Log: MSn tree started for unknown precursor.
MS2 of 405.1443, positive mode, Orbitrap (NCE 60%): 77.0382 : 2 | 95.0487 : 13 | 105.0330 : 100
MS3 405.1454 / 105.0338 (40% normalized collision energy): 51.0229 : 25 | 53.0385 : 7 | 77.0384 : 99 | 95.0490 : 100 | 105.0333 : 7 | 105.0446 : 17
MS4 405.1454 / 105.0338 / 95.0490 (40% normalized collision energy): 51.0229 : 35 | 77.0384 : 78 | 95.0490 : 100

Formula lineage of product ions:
C23H21N2O5+, minus C16H16N2O4 gives C7H5O+
adduct	[M+H]+
formula	C23H20N2O5
class	Organic acids and derivatives > Carboxylic acids and derivatives > Amino acids, peptides, and analogues
name	bentiromide
smiles	O=C(O)c1ccc(NC(=O)C(Cc2ccc(O)cc2)NC(=O)c2ccccc2)cc1
